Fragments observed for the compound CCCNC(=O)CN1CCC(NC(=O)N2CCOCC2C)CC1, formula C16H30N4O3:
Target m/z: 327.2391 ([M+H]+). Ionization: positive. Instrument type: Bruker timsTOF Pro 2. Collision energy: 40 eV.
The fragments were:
139.0871 100 C7H11N2O+ | 128.0708 9 C6H10NO2+ | 226.1552 9 C11H20N3O2+ | 96.0812 6 C6H10N+ | 70.0293 4 C3H4NO+ | 197.1289 4 C10H17N2O2+ | 72.0449 3 C3H6NO+
CCS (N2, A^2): 187.0
